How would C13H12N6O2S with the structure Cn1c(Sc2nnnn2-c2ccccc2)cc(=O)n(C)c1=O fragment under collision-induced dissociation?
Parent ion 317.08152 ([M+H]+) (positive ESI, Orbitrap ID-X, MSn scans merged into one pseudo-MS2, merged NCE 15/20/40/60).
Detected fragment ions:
|| m/z || RelativeIntensity || label ||
|| 230.09254 || 999 ||  ||
|| 172.03005 || 619 || C6H8N2O2S+ ||
|| 257.10324 || 455 ||  ||
|| 130.06506 || 294 ||  ||
|| 65.03842 || 214 ||  ||
|| 117.04453 || 212 ||  ||
|| 173.07101 || 196 ||  ||
|| 86.00583 || 194 ||  ||
